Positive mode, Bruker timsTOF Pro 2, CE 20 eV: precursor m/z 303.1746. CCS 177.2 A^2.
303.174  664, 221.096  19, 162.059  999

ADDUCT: [M+H]+
FORMULA: C14H26N2O3S
SMILES: CC1CS(=O)(=O)CCN1CC(=O)N(C)C1CCCCC1
NAME: N-cyclohexyl-N-methyl-2-(3-methyl-1,1-dioxo-1lambda6-thiomorpholin-4-yl)acetamide
